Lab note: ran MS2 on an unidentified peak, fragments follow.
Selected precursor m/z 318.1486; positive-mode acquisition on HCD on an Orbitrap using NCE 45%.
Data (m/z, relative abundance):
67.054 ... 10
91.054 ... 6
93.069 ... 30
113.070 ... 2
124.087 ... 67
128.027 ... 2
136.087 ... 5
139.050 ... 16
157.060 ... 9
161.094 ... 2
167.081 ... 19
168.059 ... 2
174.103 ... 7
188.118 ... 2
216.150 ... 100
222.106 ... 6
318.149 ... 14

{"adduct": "[M+H]+", "formula": "C16H20ClN5", "smiles": "Cc1ncnc(N2C3CCC2CC(n2cc(Cl)cn2)C3)c1C"}
